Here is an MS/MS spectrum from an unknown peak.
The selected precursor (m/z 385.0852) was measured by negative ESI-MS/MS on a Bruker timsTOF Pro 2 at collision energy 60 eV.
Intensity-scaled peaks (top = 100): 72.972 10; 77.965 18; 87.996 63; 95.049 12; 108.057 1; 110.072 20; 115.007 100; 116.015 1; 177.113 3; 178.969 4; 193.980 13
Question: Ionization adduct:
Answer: [M-H]-
Question: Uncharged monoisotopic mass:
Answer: 386.0928
Question: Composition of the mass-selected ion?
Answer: C14H18ClN6O3S-
Question: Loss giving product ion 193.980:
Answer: C10H13N3O
Question: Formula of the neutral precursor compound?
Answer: C14H19ClN6O3S
Question: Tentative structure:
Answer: Cc1cc(N2CCCC(NS(=O)(=O)c3c(Cl)cnn3C)C2=O)n(C)n1
